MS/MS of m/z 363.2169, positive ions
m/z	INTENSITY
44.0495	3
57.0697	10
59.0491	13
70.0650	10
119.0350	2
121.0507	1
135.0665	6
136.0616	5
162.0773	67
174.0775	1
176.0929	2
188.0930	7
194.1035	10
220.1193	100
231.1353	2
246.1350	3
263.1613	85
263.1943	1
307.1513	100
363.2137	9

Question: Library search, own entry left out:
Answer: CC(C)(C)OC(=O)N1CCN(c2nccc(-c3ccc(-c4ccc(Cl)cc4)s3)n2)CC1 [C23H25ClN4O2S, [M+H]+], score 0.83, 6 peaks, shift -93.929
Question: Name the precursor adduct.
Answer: [M+H]+
Question: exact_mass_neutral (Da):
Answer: 362.2107
Question: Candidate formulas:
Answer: C18H31FO6 (-2.3 ppm), C22H26N4O (-2.9 ppm), C14H28ClFN8 (-3.7 ppm); 19 CHNOPSFCl formulas within 5 ppm
Question: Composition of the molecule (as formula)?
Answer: C22H26N4O
Question: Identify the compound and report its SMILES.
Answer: c1cc(C(=O)N2CCCN(C)CC2)cn2cc(-c3ccc(CC)cc3)nc12
Question: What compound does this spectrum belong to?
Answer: 1-[2-(4-ETHYLPHENYL)IMIDAZO[1,2-A]PYRIDINE-6-CARBONYL]-4-METHYL-1,4-DIAZEPANE
Question: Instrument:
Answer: Orbitrap ID-X, MSn scans merged into one pseudo-MS2
Question: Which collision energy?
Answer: merged NCE 15/20/40/60
